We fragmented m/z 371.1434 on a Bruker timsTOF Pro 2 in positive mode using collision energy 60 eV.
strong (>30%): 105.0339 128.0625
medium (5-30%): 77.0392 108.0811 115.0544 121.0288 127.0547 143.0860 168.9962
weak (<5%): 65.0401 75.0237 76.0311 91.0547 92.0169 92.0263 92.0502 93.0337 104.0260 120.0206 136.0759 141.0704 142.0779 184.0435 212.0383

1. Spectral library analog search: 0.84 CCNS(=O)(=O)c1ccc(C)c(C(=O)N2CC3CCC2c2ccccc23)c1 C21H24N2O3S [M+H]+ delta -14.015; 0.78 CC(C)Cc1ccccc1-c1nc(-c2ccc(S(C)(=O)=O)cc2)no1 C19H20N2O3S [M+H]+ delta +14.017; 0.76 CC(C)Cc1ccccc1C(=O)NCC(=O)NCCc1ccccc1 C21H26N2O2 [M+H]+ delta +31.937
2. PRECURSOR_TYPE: [M+H]+
3. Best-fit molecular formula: C20H22N2O3S
4. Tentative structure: CN(C)S(=O)(=O)c1cccc(C(=O)NC2C3CCc4ccccc4C32)c1
